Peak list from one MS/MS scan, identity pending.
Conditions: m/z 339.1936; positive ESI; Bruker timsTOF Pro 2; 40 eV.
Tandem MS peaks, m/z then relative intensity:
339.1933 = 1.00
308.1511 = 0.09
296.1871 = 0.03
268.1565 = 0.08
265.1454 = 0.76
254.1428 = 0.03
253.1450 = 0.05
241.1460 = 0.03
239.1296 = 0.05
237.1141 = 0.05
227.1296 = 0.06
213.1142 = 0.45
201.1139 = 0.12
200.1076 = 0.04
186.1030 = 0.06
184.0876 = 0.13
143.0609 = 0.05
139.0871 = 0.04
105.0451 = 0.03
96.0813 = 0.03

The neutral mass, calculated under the [M+H]+ assumption, is 339.1936 - 1.0073 = 338.1863 Da.
35 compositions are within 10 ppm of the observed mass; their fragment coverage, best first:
C18H22N6O +2.4 ppm, 100%
C10H26N8O3S +4.3 ppm, 95%
C14H27FN2O6 +3.0 ppm, 77%
Formula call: C18H22N6O | +2.4 ppm | RDBE 11
The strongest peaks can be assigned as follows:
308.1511 C17H18N5O+, loss of methylamine (CH5N)
268.1565 C15H18N5+, loss of C3H5NO
265.1454 C16H17N4+, loss of C2H6N2O
239.1296 C14H15N4+, loss of C4H8N2O
227.1296 C13H15N4+, loss of C5H8N2O
213.1142 C12H13N4+, loss of C6H10N2O
201.1139 C11H13N4+, loss of C7H10N2O
186.1030 C11H12N3+, loss of C7H11N3O
184.0876 C11H10N3+, loss of C7H13N3O
ID: Cc1nc(-c2ccncc2)nc(N2CCC3C(C2)NC(=O)N3C)c1C  FORMULA: C18H22N6O
